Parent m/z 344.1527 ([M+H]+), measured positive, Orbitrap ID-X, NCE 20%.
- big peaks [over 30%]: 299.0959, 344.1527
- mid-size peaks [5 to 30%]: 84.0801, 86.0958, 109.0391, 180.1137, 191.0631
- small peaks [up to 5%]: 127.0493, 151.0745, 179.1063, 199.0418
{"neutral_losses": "C2H7N (dimethylamine or ethylamine) to 299.0959", "formula": "C17H21N5OS", "smiles": "c1(N(CCCN(C)C)C(=O)c2ccn(C)n2)nc2ccccc2s1"}
